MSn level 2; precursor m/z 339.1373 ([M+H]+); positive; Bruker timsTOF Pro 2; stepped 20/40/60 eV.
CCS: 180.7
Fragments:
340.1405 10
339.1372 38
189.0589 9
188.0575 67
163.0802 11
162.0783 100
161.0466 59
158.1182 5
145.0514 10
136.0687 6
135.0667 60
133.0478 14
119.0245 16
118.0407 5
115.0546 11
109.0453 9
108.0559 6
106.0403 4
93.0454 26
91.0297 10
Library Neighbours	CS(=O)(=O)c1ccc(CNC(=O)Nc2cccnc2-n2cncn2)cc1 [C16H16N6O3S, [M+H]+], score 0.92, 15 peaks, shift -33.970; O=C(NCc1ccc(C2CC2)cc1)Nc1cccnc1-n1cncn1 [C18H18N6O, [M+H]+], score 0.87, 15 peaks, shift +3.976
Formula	C17H15FN6O
Fragments	188.0575 C8H6N5O+; 145.0514 C7H5N4+; 119.0245 C6H3N2O+; 115.0546 C9H7+; 109.0453 C7H6F+; 108.0559 C5H6N3+; 106.0403 C5H4N3+
Diagnostic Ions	109.0453 = fluorobenzyl
Smiles	O=C(Nc1cccnc1-n1cncn1)NC1CC1c1ccc(F)cc1
Name	3-[(1R,2S)-2-(4-fluorophenyl)cyclopropyl]-1-[2-(1H-1,2,4-triazol-1-yl)pyridin-3-yl]urea
